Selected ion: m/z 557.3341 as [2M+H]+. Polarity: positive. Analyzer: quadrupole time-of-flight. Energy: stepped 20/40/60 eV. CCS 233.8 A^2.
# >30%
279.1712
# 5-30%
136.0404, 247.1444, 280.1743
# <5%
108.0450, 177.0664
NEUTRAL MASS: 278.1630
FORMULA: C15H22N2O3
SMILES: COCC1CCCN(C(=O)c2cc(C)nc(O)c2)CC1
